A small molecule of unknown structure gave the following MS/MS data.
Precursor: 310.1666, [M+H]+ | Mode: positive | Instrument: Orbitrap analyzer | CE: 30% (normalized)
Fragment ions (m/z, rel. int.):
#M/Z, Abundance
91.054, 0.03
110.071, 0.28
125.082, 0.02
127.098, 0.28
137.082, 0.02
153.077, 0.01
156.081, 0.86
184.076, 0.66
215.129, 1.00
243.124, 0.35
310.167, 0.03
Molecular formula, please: C17H19N5O. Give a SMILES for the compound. Cn1cnc(CCNC(=O)C(c2ccccc2)n2cccc2)n1.
